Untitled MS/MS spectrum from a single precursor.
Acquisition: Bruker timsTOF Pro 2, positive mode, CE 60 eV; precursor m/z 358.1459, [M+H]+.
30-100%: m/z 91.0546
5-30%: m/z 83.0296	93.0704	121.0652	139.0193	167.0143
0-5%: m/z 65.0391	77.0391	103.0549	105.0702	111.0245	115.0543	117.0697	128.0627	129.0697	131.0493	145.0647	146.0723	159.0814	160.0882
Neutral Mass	357.1376
Precursor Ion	C20H21FNO4+
Fragments	167.0143 C8H4FO3+, 121.0652 C8H9O+, 91.0546 C7H7+
Diagnostic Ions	77.0391 = phenyl
Formula	C20H20FNO4
Rdbe	11
Groups	carboxylic acid; amide; methoxy; benzene ring; aryl fluoride
Smiles	COc1ccccc1C1(CNC(=O)c2ccc(C(=O)O)cc2F)CCC1
